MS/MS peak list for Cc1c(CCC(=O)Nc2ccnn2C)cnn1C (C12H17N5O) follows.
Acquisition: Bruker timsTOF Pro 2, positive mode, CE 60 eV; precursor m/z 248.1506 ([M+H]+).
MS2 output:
123.092 (8)
109.077 (100)
108.069 (3)
98.072 (37)
83.048 (27)
82.066 (10)
81.045 (12)
80.050 (3)
68.049 (5)
